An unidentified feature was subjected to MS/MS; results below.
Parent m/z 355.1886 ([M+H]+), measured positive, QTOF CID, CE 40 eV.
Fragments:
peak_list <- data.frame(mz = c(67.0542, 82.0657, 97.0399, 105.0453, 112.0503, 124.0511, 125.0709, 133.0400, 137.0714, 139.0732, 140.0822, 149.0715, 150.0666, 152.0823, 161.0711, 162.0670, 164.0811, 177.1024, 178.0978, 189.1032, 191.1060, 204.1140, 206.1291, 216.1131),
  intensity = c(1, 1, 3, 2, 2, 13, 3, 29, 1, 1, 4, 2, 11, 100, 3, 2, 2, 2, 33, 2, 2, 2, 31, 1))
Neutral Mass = 354.1804
Precursor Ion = C18H23N6O2+
Fragments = 206.1291 C11H16N3O+, 178.0978 C9H12N3O+, 152.0823 C7H10N3O+, 133.0400 C7H5N2O+, 124.0511 C5H6N3O+
Formula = C18H22N6O2
Groups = amide, aniline nitrogen, nitrile, piperidine
Smiles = CCn1ccnc(N2CCC(NC(=O)c3cc(C#N)cn3C)CC2)c1=O
